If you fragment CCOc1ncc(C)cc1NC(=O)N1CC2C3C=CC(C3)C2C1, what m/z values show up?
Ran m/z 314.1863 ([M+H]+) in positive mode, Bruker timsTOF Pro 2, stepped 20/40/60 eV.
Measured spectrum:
**Large, above 30% of base peak** 151.0510 [C7H7N2O2+]; 314.1874 [C18H24N3O2+]
**Medium, 5-30%** 70.0654 [C4H8N+]; 78.0340 [C5H4N+]; 95.0608 [C5H7N2+]; 105.0451 [C6H5N2+]; 123.0560 [C6H7N2O+]; 133.0402 [C7H5N2O+]; 136.1128 [C9H14N+]; 179.0825 [C9H11N2O2+]; 202.0981 [C11H12N3O+]; 248.1404 [C13H18N3O2+]
CCS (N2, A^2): 181.2
